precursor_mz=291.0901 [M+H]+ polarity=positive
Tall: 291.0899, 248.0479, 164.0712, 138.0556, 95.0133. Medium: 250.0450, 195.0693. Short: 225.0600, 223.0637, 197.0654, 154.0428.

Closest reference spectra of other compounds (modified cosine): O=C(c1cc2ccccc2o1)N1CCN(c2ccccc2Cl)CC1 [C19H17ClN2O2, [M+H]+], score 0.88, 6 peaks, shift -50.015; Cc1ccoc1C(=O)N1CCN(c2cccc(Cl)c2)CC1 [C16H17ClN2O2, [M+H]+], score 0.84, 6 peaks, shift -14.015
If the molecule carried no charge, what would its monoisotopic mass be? 290.0822
Which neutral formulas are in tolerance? C15H15ClN2O2 (+2.1 ppm), C13H11FN4O3 (+4.5 ppm), C11H13F3N4S (+5.2 ppm), C10H21ClFO4P (-7.5 ppm), C10H12F6N2O (-8.8 ppm); 50 CHNOPSFCl formulas within 10 ppm
Elemental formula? C15H15ClN2O2
What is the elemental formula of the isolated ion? C15H16ClN2O2+
Determine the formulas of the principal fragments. 248.0479 C13H11ClNO2+, 138.0556 C7H8NO2+, 95.0133 C5H3O2+
In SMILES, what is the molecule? C1CN(c2cccc(Cl)c2)CCN1C(=O)c1ccco1
Instrument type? Bruker timsTOF Pro 2
Which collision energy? 20 eV
Collision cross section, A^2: 169.1
